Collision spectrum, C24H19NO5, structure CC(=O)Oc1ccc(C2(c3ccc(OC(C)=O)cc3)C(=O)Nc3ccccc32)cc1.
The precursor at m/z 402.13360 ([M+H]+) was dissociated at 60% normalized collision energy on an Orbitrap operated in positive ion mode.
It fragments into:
224.07074, 1.000
223.06300, 0.025
197.05986, 0.040
196.07579, 0.298
168.08121, 0.024
